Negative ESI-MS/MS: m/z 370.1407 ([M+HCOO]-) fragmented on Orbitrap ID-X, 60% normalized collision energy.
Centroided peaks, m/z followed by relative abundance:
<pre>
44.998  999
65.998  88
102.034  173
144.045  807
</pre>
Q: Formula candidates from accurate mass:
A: C18H19N3O3 (-0.4 ppm), C15H23ClF3NO (+1.4 ppm), C11H25ClN5O2P (-2.9 ppm), C13H19F4N3O2 (+3.6 ppm), C11H16FN9O2 (+4.3 ppm); 19 CHNOPSFCl formulas within 5 ppm
Q: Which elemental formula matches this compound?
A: C18H19N3O3
Q: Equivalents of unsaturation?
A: 11
Q: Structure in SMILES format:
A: Cn1cccc1C(O)CCNC(=O)c1cc(-c2ccccc2)on1
